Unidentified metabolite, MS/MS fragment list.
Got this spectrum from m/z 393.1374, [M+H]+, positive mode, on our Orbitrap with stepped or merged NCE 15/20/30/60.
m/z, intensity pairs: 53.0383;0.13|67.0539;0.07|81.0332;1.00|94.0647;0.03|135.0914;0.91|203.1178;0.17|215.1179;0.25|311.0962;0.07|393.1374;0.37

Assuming [M+H]+, subtracting the adduct gives 393.1374 - 1.0073 = 392.1301 Da for the neutral.
Elemental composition C21H20N4O2S (-1.5 ppm, RDBE 14), picked from 74 formulas within 5 ppm.
Which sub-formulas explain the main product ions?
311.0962 C16H15N4OS+, loss of C5H6O
215.1179 C13H15N2O+, loss of C8H6N2OS
135.0914 C8H11N2+, loss of C13H10N2O2S
94.0647 C6H8N+, loss of C15H13N3O2S
81.0332 C5H5O+, loss of C16H16N4OS
53.0383 C4H5+, loss of C17H16N4O2S
Pretty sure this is Cn1nc(CN(Cc2ccco2)C(=O)c2nc3ccccc3s2)c2c1CCC2 - formula checks out as C21H20N4O2S.
